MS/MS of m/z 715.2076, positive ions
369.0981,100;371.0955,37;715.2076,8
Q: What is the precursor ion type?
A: [2M+Na]+
Q: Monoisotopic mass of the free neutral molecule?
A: 346.1084
Q: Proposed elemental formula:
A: C18H19ClN2O3
Q: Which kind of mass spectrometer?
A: Bruker timsTOF Pro 2
Q: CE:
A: 20 eV
Q: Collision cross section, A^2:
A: 277.0
